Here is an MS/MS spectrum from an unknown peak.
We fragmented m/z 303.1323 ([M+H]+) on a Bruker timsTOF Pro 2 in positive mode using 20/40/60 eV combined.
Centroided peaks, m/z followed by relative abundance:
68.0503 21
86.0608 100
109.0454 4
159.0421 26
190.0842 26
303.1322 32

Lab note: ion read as [M+H]+, so M = 303.1323 - 1.0073 = 302.1250 Da.
Formula: C14H17F3N2O2, +2.7 ppm, RDBE 6 (one of 37 candidates at 10 ppm).
Key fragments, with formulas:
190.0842 C9H11F3N+, loss of C5H7NO2
159.0421 C8H6F3+, loss of C6H12N2O2
86.0608 C4H8NO+, loss of C10H10F3NO
68.0503 C4H6N+, loss of C10H12F3NO2
Suggested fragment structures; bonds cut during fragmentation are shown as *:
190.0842 *N(C)Cc1cccc(C(F)(F)F)c1
159.0421 *Cc1cccc(C(F)(F)F)c1
86.0608 *C1CC(O)CN1
68.0503 *C1CNC(*)C1
Structure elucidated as CN(Cc1cccc(C(F)(F)F)c1)C(=O)C1CC(O)CN1; its formula is C14H17F3N2O2.
